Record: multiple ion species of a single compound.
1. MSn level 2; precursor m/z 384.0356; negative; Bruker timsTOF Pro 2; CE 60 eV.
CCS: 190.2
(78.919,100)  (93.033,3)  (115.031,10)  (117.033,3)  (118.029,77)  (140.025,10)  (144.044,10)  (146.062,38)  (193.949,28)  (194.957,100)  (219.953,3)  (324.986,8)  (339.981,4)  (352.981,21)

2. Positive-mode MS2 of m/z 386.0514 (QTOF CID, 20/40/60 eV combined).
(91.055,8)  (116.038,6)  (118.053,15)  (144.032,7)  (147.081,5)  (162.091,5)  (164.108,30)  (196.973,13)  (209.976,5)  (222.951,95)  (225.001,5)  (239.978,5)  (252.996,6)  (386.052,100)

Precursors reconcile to 385.0429 from 384.0356 as [M-H]-; 385.0441 from 386.0514 as [M+H]+.
1. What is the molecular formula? C18H16BrN3O2
2. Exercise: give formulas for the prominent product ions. from the [M-H]- precursor, 352.981 C16H8BrN3O2-, 194.957 C7H4BrN2-, 193.949 C7H3BrN2-, 146.062 C9H8NO-, 78.919 Br-
3. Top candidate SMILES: COc1ccc(C2(NC(=O)c3c[nH]c4ncc(Br)cc34)CC2)cc1
